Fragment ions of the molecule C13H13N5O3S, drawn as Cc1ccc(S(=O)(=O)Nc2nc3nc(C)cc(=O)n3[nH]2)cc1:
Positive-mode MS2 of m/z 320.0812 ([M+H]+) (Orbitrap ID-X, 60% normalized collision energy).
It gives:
<peak mz="91.054" i="1.00"/> = C7H7+; <peak mz="119.060" i="0.47"/>; <peak mz="109.064" i="0.39"/>; <peak mz="165.064" i="0.21"/> = C6H7N5O+;
<peak mz="137.058" i="0.19"/>; <peak mz="65.038" i="0.11"/>; <peak mz="137.070" i="0.08"/> = C5H7N5+; <peak mz="110.047" i="0.06"/>;
<peak mz="82.052" i="0.05"/>; <peak mz="123.054" i="0.04"/> = C4H5N5+; <peak mz="136.050" i="0.04"/>; <peak mz="226.109" i="0.03"/>
